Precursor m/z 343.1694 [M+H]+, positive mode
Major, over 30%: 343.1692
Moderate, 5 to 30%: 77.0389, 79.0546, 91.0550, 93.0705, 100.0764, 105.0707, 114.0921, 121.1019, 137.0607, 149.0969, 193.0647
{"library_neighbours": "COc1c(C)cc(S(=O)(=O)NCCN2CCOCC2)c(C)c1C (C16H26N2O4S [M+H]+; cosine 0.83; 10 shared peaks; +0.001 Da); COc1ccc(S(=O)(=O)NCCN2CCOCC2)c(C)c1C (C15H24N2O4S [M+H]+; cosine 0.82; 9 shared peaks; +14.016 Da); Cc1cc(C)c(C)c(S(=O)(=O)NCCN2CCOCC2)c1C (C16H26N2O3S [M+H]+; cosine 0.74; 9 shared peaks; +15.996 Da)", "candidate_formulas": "C16H26N2O4S (+2.3 ppm), C21H23FO3 (-2.9 ppm), C14H29ClFN2O2P (-5.3 ppm), C22H21F3 (+7.6 ppm), C20H18N6 (+8.3 ppm); 56 CHNOPSFCl formulas within 10 ppm", "formula": "C16H26N2O4S", "diagnostic_ions": "100.0764 = methylene-morpholinium, 77.0389 = phenyl", "rdbe": "5", "smiles": "CCOc1ccc(S(=O)(=O)NCCN2CCOCC2)c(C)c1C", "instrument": "Bruker timsTOF Pro 2", "collision_energy": "20/40/60 eV combined", "ccs": "181.9"}
